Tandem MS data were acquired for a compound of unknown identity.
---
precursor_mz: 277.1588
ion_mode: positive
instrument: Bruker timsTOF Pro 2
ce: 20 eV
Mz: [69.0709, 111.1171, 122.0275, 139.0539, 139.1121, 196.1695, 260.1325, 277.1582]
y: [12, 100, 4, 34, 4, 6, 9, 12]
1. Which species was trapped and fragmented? [M+H]+
2. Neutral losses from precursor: H3N (ammonia) to 260.1325
3. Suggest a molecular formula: C12H24N2O3S
4. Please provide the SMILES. CCC1CCC(C(=O)NCC(C)S(N)(=O)=O)CC1
